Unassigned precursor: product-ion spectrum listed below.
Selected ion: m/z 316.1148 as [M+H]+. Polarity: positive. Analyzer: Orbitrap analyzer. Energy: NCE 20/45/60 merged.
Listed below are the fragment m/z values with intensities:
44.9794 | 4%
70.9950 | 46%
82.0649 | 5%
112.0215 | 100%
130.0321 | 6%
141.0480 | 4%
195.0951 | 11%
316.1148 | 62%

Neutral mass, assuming [M+H]+: 316.1148 - 1.0073 = 315.1075 Da.
Formula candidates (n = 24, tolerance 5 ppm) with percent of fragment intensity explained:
C13H21N3O2S2 0.0 ppm, 100%
C11H15F2N7S -0.8 ppm, 97%
C8H16F3N7OS -4.4 ppm, 100%
Tie-break: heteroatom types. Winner C13H21N3O2S2 (0.0 ppm, RDBE 5); runner-up C8H16F3N7OS needs more element kinds.
So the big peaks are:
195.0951 C10H15N2S+, loss of C3H7NO2S
130.0321 C5H8NOS+, loss of C8H14N2OS
112.0215 C5H6NS+, loss of C8H16N2O2S
82.0649 C5H8N+, loss of C8H14N2O2S2
44.9794 CHS+, loss of C12H21N3O2S
Explained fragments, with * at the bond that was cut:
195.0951 *C1CCN(Cc2csc(C)n2)CC1
112.0215 *Cc1csc(C)n1
82.0649 *C1CCN(*)CC1
Everything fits C1CC(NS(=O)(=O)C2CC2)CCN1Cc1csc(C)n1, a C13H21N3O2S2 molecule.
